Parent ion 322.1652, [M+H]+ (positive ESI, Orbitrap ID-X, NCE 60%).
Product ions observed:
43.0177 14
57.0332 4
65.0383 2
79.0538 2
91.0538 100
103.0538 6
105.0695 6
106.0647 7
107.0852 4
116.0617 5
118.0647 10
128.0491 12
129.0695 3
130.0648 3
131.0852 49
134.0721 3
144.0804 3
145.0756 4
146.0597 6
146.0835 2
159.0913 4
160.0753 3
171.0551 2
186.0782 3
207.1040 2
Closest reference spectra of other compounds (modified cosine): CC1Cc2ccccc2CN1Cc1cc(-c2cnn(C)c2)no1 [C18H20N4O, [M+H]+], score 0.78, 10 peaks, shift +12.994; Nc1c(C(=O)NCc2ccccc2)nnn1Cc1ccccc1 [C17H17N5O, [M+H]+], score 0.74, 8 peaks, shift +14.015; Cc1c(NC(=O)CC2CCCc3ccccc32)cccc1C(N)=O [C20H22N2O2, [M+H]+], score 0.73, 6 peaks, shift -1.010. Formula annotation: C18H19N5O. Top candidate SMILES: Cc1ccc(NC(=O)c2nnn(Cc3ccccc3)c2N)cc1C.
